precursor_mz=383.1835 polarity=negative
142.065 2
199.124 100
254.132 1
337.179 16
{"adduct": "[M+HCOO]-", "neutral_mass": "338.1855", "formula": "C18H22N6O", "fragments": "337.179 C18H21N6O-; 199.124 C13H15N2-", "smiles": "Cn1cnc(CNC(=O)N2CCC(c3c[nH]c4ccccc34)CC2)n1", "instrument": "Bruker timsTOF Pro 2", "collision_energy": "40 eV", "ccs": "189.6"}
